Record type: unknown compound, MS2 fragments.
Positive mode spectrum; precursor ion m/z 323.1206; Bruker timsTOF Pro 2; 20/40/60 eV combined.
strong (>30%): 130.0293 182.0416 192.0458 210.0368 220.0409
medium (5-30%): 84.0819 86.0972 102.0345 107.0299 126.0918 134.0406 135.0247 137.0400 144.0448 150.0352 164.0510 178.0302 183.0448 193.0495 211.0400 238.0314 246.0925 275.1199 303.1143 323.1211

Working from [M+H]+: M = 323.1206 - 1.0073 = 322.1133 Da.
Even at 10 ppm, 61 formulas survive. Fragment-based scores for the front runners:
C9H16F2N8OS -0.8 ppm, 73%
C7H18F3N6O3P +1.0 ppm, 93%
C16H16F2N2O3 +1.3 ppm, 95%
C19H15FN2O2 +4.9 ppm, 85%
C7H21F2N6O2PS -5.9 ppm, 78%
Highest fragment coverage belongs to C16H16F2N2O3, which deviates by +1.3 ppm and has RDBE 9.
Product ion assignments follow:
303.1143 C16H16FN2O3+, loss of hydrogen fluoride (FH)
220.0409 C11H7FNO3+, loss of C5H10FN
210.0368 C10H6F2NO2+, loss of C6H11NO
192.0458 C10H7FNO2+, loss of C6H10FNO
182.0416 C9H6F2NO+, loss of C7H11NO2
164.0510 C9H7FNO+, loss of C7H10FNO2
130.0293 C8H4NO+, loss of C8H13F2NO2
Substructures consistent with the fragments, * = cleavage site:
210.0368 *CN1C(=O)c2ccccc2C(F)(F)C1=O
Compound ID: N-(cyclobutylmethyl)-2-(4,4-difluoro-1,3-dioxo-1,2,3,4-tetrahydroisoquinolin-2-yl)acetamide; molecular formula C16H16F2N2O3; SMILES c12ccccc1C(F)(F)C(=O)N(CC(=O)NCC1CCC1)C2=O
